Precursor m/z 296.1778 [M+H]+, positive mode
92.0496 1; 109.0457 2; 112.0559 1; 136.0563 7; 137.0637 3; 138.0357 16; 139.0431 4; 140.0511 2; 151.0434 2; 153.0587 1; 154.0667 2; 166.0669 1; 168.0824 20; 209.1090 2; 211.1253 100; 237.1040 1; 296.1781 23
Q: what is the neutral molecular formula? C15H22FN3O2
Q: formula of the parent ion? C15H23FN3O2+
Exercise: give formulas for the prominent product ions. 211.1253 C11H16FN2O+, 168.0824 C9H11FNO+, 139.0431 C7H6FNO+, 138.0357 C7H5FNO+, 136.0563 C8H7FN+
2D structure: CCC(N)C(=O)N1CCN(c2ccc(F)cc2OC)CC1
Instrument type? Bruker timsTOF Pro 2
Which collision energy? stepped 20/40/60 eV
